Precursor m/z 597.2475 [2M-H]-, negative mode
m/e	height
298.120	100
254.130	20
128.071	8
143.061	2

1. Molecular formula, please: C16H17N3O3
2. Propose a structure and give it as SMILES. O=C(O)C1CCCN(C(=O)c2c[nH]nc2-c2ccccc2)C1
3. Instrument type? Bruker timsTOF Pro 2
4. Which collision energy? 40 eV
5. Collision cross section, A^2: 234.1
